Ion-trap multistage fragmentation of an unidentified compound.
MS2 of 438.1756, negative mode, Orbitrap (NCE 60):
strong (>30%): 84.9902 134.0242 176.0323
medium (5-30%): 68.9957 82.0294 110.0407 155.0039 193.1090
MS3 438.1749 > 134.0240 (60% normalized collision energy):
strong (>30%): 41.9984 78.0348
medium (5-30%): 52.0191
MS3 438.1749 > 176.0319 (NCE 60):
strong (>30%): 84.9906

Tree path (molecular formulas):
C20H23F3N5O3- -(C13H19F3N4O)-> C7H4NO2-
ADDUCT: [M-H]-
FORMULA: C20H24F3N5O3
SMILES: Cn1nc(C2CCN(CC(=O)Nc3ccc(OC(F)(F)F)cc3)CC2)n(C2CC2)c1=O
